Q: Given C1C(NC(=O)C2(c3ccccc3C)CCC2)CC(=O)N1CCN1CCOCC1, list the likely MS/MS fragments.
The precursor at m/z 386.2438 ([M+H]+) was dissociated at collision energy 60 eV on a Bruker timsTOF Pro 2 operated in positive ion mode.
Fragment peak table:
Intense (30-100%): m/z 110.061; 82.066
Moderate (5-30%): m/z 117.070; 114.092
Faint (0-5%): m/z 115.054
Ion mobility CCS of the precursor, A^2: 189.7
